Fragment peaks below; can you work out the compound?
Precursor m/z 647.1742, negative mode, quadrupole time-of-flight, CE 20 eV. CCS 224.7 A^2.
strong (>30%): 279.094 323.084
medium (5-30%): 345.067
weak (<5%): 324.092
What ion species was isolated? [2M-H]-. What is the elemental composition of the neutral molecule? C18H13FN2O3. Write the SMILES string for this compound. c1(NC(=O)c2cc(F)cc3cccnc23)cccc(CC(=O)O)c1.
